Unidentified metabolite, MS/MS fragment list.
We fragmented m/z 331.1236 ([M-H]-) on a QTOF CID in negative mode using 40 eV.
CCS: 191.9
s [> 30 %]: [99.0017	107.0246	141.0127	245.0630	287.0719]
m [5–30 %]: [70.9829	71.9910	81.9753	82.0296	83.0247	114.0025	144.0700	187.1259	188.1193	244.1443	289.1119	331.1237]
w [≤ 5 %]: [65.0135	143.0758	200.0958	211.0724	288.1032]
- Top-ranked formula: C16H20N4O2S
- Putative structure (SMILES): CC(=O)Nc1nc(C(=O)Nc2ccc(CN(C)C)c(C)c2)cs1
